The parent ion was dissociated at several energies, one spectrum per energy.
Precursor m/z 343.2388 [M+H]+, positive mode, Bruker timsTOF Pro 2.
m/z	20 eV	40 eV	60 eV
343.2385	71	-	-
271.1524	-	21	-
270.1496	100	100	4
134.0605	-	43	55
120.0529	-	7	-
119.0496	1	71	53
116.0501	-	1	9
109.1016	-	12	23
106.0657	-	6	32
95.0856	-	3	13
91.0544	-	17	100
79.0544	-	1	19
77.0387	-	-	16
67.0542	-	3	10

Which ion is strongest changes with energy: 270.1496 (C17H20NO2+) at the low end, 91.0544 (C7H7+) at the high end.
1. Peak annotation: 270.1496 C17H20NO2+, 134.0605 C8H8NO+, 119.0496 C8H7O+, 109.1016 C8H13+, 106.0657 C7H8N+, 95.0856 C7H11+, 91.0544 C7H7+, 79.0544 C6H7+
2. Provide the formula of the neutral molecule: C21H30N2O2
3. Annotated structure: CCC(C)NC(=O)c1cccc(CNC(=O)CC2CC3CCC2C3)c1
4. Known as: 3-[(2-{bicyclo[2.2.1]heptan-2-yl}acetamido)methyl]-N-(butan-2-yl)benzamide
